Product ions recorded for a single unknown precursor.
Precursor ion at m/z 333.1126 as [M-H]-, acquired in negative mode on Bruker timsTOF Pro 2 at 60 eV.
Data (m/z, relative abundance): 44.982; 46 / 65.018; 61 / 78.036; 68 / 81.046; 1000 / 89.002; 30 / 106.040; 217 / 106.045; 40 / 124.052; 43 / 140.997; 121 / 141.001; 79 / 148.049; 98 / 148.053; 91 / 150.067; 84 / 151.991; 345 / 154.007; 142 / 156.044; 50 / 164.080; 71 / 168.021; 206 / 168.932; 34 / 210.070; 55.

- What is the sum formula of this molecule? C16H19ClN4O2
- Structure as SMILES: c1(C(=O)NC2CCN(c3cc(Cl)ccc3OC)C2)cc(C)n[nH]1
